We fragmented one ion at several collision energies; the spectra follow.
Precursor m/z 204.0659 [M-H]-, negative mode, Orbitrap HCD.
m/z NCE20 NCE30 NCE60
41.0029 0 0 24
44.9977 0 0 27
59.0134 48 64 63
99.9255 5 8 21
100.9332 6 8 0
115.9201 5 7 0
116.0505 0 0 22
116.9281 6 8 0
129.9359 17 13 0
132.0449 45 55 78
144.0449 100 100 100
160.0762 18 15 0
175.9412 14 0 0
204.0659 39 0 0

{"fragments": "160.0762 C10H10NO-, 144.0449 C9H6NO-, 132.0449 C8H6NO-, 116.0505 C8H6N-, 59.0134 C2H3O2-, 44.9977 CHO2-, 41.0029 C2HO-", "formula": "C11H11NO3", "class": "Indoles and derivatives", "smiles": "O=C(O)CCC1C(=O)Nc2ccccc21"}
